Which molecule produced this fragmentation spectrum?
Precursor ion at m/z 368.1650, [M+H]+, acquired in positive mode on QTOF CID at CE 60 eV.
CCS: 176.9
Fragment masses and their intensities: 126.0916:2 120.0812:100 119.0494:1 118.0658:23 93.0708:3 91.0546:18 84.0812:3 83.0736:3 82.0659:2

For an [M+H]+ ion, the uncharged species has mass 368.1650 - 1.0073 = 367.1577 Da.
Formula: C17H25N3O4S, +3.1 ppm, RDBE 7 (one of 69 candidates at 10 ppm).
Peak-by-peak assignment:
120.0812 C8H10N+, loss of C9H16N2O4S
118.0658 C8H8N+, loss of C9H18N2O4S
91.0546 C7H7+, loss of C10H19N3O4S
So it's CC(=O)N1CCC(NC(=O)CN(c2ccccc2C)S(C)(=O)=O)CC1, which fits C17H25N3O4S.
